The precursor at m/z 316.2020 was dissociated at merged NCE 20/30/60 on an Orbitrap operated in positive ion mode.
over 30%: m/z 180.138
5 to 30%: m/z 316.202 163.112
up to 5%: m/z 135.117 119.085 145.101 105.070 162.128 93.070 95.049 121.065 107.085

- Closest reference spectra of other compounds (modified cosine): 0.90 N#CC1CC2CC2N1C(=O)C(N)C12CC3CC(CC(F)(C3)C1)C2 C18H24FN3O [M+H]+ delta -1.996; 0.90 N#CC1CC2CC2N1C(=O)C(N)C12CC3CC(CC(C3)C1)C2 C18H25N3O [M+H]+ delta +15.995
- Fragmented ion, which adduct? [M+H]+
- Candidate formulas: C18H25N3O2 (+0.1 ppm), C9H27FN7O2P (-0.2 ppm), C10H27ClFN7O (-0.8 ppm), C11H25N9S (-2.0 ppm); 10 CHNOPSFCl formulas within 5 ppm
- What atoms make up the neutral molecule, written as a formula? C18H25N3O2
- Please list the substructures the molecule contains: amide, alcohol, primary amine, nitrile, piperidine, pyrrolidine
- Translate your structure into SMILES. N#CC1CC2CC2N1C(=O)C(N)C12CC3CC(CC(O)(C3)C1)C2
- Structure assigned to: Saxagliptin
